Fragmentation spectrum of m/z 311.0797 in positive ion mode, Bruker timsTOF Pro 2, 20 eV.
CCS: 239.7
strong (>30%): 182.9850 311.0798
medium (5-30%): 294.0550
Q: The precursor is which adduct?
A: [M+H]+
Q: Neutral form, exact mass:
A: 310.0720
Q: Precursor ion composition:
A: C14H16ClN2O4+
Q: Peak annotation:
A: 294.0550 C14H13ClNO4+, 182.9850 C8H4ClO3+
Q: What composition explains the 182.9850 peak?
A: C8H4ClO3+
Q: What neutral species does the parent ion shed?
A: H3N (ammonia) to 294.0550
Q: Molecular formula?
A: C14H15ClN2O4
Q: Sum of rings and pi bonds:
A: 8
Q: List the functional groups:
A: amide; benzene ring; pyrrolidine; aryl chloride
Q: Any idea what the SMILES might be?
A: CC1CN(C(=O)c2cc(Cl)c3c(c2)OCO3)CC1C(N)=O
Q: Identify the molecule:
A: (3S,4S)-1-(7-chloro-1,3-dioxaindane-5-carbonyl)-4-methylpyrrolidine-3-carboxamide
